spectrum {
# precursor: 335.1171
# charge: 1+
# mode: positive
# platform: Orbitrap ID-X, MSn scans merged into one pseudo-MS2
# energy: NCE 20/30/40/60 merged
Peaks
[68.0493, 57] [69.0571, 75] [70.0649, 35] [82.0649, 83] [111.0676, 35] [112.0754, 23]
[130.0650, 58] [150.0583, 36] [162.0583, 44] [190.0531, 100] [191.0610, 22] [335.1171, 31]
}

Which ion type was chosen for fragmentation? [M+H]+
Top-ranked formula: C15H18N4O3S
Structure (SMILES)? CS(=O)(=O)C1CCN(C(=O)Cn2cc(-c3ccccc3)nn2)C1
Compound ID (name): 1-(3-methanesulfonylpyrrolidin-1-yl)-2-(4-phenyl-1H-1,2,3-triazol-1-yl)ethan-1-one
